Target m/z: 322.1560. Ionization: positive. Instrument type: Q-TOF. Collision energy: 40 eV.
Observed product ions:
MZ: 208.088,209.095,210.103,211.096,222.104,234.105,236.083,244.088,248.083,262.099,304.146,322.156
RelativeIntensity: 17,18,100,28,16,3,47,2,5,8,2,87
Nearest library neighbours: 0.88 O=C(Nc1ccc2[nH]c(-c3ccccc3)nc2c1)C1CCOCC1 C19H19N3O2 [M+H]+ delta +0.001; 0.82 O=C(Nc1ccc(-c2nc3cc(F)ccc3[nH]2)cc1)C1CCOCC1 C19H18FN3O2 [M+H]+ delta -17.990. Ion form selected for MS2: [M+H]+. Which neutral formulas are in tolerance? C19H19N3O2 (+3.1 ppm), C9H17F2N9O2 (+4.3 ppm), C16H23N3O2S (-7.4 ppm), C24H19N (-9.4 ppm); 34 CHNOPSFCl formulas within 10 ppm. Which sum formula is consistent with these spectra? C19H19N3O2. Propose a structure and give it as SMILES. O=C(Nc1ccc2[nH]c(-c3ccccc3)nc2c1)C1CCCOC1.
